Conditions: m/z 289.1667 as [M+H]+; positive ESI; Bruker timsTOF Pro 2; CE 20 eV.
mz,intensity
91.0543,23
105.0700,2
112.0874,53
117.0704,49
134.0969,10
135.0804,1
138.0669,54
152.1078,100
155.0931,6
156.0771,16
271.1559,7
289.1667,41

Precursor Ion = C15H21N4O2+
Neutral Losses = H2O (water) to 271.1559
Formula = C15H20N4O2
Rdbe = 8
Groups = alcohol; urea; benzene ring; pyrazole
Smiles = O=C(Nc1cc(C)n(C)n1)NC(CO)Cc1ccccc1
